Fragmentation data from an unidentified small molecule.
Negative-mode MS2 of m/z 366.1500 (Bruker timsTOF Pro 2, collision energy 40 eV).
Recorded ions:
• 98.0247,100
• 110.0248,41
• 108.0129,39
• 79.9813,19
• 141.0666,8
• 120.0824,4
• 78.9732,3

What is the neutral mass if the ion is [M-H]-? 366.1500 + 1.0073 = 367.1573 Da.
Elemental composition C17H25N3O4S (+1.9 ppm, RDBE 7), picked from 71 formulas within 10 ppm.
What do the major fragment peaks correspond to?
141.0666 C6H9N2O2-, loss of C11H15NO2S
120.0824 C8H10N-, loss of C9H14N2O4S
110.0248 C5H4NO2-, loss of C12H20N2O2S
108.0129 C2H6NO2S-, loss of C15H18N2O2
98.0247 C4H4NO2-, loss of C13H20N2O2S
79.9813 H2NO2S-, loss of C17H22N2O2
The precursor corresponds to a C17H25N3O4S species with structure CCS(=O)(=O)NCCNC(=O)C1CC(=O)N(c2cccc(C)c2C)C1.
Stereochemistry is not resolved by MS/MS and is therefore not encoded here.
